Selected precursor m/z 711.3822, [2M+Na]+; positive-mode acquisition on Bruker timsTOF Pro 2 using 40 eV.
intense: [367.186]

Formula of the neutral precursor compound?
C17H24N6O2
